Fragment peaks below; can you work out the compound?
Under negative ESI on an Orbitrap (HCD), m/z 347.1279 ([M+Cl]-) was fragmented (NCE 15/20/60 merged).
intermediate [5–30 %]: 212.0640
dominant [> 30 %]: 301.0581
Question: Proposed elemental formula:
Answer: C17H20N4O2
Question: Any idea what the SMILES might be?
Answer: C(=O)(Cc1ccc(OCC)cc1)NC1CN(c2cnccn2)C1
